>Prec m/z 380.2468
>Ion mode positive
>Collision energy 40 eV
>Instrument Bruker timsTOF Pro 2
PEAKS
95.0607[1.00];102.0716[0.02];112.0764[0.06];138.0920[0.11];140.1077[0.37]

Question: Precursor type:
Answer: [M+H]+
Question: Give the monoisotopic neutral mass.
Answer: 379.2384
Question: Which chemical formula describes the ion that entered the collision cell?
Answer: C19H31FN5O2+
Question: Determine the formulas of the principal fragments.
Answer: 140.1077 C8H14NO+, 112.0764 C6H10NO+, 95.0607 C5H7N2+
Question: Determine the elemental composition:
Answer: C19H30FN5O2
Question: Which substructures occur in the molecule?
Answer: amide, tertiary amine, morpholine, pyrrolidine, pyrazole
Question: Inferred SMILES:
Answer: Cn1cc(CN2CC(F)CC2CNC(=O)C2(N3CCOCC3)CCC2)cn1
